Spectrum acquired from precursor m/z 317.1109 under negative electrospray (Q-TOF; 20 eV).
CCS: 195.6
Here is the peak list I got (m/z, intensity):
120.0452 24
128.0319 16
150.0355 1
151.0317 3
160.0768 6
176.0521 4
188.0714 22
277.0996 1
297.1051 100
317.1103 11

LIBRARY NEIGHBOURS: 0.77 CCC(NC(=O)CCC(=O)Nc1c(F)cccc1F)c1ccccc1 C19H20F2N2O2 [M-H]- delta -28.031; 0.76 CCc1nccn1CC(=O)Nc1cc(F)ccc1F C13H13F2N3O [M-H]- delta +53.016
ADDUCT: [M-H]-
FORMULA: C17H16F2N2O2
FRAGMENTS: 297.1051 C17H14FN2O2-, 188.0714 C11H10NO2-, 160.0768 C10H10NO-, 128.0319 C6H4F2N-, 120.0452 C7H6NO-
SMILES: c1cccc(C(=O)NCCCC(=O)Nc2c(F)cccc2F)c1
NAME: N-(2,6-difluorophenyl)-4-(phenylformamido)butanamide
